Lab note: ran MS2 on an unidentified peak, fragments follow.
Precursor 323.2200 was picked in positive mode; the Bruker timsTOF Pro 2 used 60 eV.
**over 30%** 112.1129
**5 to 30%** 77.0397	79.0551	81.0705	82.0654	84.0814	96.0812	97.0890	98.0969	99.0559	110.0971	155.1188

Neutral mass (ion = [M+H]+): 323.2200 - 1.0073 = 322.2127 Da.
Even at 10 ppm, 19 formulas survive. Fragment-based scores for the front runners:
C12H27FN6O3 -0.4 ppm, 100%
C13H31N4O3P -2.0 ppm, 94%
C15H26N6O2 +3.1 ppm, 100%
C10H24F2N10 -8.1 ppm, 95%
Equal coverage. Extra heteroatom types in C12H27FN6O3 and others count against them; C15H26N6O2 stands (+3.1 ppm, RDBE 6).
Diagnostic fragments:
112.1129 C7H14N+, loss of C8H13N5O2
110.0971 C7H12N+, loss of C8H15N5O2
99.0559 C4H7N2O+, loss of C11H20N4O
98.0969 C6H12N+, loss of C9H15N5O2
97.0890 C6H11N+, loss of C9H16N5O2
84.0814 C5H10N+, loss of C10H17N5O2
82.0654 C5H8N+, loss of C10H19N5O2
81.0705 C6H9+, loss of C9H18N6O2
79.0551 C6H7+, loss of C9H20N6O2
Proposed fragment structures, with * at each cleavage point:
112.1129 *CC1CCC(C)N1C
110.0971 *CC1CCC(C)N1C
98.0969 *C1CCC(C)N1C
97.0890 *C1CCC(C)N1C
Record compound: N-{[(2S,5S)-1,5-dimethylpyrrolidin-2-yl]methyl}-2-[4-(1H-1,2,3,4-tetrazol-1-yl)oxan-4-yl]acetamide [C15H26N6O2] CC1CCC(CNC(=O)CC2(n3cnnn3)CCOCC2)N1C
